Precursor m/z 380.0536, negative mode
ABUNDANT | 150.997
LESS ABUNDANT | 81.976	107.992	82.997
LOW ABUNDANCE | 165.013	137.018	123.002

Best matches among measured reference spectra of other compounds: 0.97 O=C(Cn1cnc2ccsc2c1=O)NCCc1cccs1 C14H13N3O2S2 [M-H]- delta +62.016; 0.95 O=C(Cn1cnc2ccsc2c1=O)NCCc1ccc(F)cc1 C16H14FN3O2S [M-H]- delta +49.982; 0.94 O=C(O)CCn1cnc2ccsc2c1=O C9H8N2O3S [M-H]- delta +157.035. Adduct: [M-H]-. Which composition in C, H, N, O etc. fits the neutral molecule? C19H15N3O2S2. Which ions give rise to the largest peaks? 165.013 C7H5N2OS-; 150.997 C6H3N2OS-; 107.992 C5H2NS-; 82.997 C4H3S-. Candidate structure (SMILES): O=C(Cn1cnc2ccsc2c1=O)NC(c1ccccc1)c1cccs1. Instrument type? Bruker timsTOF Pro 2. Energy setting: 60 eV. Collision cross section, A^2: 190.8.
